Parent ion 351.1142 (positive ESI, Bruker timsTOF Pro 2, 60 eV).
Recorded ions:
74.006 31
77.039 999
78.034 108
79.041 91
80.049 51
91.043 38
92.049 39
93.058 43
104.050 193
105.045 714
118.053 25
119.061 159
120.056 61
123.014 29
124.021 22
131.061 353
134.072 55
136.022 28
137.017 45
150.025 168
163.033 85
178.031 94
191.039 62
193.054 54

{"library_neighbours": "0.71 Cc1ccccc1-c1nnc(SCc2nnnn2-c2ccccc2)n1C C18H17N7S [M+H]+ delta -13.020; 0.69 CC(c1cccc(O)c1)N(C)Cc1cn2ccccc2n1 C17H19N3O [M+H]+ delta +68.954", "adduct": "[M+H]+", "candidate_formulas": "C15H18F4N2OS (-1.9 ppm), C16H14N8S (+2.0 ppm), C19H20ClFO3 (-4.5 ppm), C11H23FO9S (+6.4 ppm), C8H21F2N6O3PS (-9.2 ppm); 105 CHNOPSFCl formulas within 10 ppm", "formula": "C16H14N8S", "precursor_ion": "C16H15N8S+", "fragments": "178.031 C7H6N4S+, 78.034 C5H4N+, 77.039 C6H5+", "smiles": "Cn1c(SCc2nnnn2-c2ccccc2)nnc1-c1ccncc1", "name": "4-(4-methyl-5-{[(1-phenyl-1H-1,2,3,4-tetrazol-5-yl)methyl]sulfanyl}-4H-1,2,4-triazol-3-yl)pyridine"}
